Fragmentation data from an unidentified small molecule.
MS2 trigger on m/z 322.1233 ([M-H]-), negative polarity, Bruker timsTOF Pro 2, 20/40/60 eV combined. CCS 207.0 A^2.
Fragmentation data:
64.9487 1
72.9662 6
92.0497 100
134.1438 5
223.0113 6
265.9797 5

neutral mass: 323.1304
formula: C15H21N3O3S
rdbe: 7
groups: sulfone; urea; pyridine
smiles: CC1(NC(=O)Nc2ccc(C3CCC3)cn2)CCS(=O)(=O)C1
